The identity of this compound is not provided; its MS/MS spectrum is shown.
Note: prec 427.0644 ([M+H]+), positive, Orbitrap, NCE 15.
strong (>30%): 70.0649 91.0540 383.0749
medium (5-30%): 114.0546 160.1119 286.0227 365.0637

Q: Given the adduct [M+H]+, what is the neutral mass? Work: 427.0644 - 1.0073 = 426.0571 Da.
The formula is C21H19BrN2O3 (-1.8 ppm, RDBE 13).
How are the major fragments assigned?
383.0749 C20H20BrN2O+, loss of carbon dioxide (CO2)
160.1119 C11H14N+, loss of C10H6BrNO3
114.0546 C5H8NO2+, loss of C16H12BrNO
91.0540 C7H7+, loss of C14H13BrN2O3; benzyl/tropylium
70.0649 C4H8N+, loss of C17H12BrNO3; pyrrolinium (proline/pyrrolidine immonium)
Compound: O=C(c1c[nH]c2ccc(Br)cc12)C1CCCN1C(=O)OCc1ccccc1; Formula: C21H19BrN2O3
